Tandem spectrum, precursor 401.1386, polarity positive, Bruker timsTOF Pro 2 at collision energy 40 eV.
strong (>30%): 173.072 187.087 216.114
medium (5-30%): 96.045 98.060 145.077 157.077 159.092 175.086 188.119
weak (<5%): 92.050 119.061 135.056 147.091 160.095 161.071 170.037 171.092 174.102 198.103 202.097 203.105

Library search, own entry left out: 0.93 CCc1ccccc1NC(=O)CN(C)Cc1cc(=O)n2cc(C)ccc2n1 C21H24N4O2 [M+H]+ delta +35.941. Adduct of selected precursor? [M+H]+. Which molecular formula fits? C20H21ClN4O3. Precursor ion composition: C20H22ClN4O3+. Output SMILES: COc1ccc(Cl)cc1NC(=O)CN(C)Cc1cc(=O)n2cccc(C)c2n1.
